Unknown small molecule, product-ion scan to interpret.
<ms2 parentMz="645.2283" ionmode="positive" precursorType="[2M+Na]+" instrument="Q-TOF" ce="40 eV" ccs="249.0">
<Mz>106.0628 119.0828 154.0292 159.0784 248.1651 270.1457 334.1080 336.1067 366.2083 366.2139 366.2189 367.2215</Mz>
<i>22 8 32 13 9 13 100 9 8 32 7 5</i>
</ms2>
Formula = C15H21NO4S
Smiles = CCc1ccc(CS(=O)(=O)N2C(C)CCC2C(=O)O)cc1
